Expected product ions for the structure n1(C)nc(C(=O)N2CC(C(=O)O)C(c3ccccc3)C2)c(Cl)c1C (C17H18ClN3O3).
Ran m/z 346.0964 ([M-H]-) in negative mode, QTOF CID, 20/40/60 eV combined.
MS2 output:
m/z 117.070 I 100 C9H9-
m/z 129.023 I 4 C5H6ClN2-
m/z 172.029 I 28 C6H7ClN3O-
m/z 302.106 I 6 C16H17ClN3O-
m/z 346.096 I 90 C17H17ClN3O3-
CCS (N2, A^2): 205.7
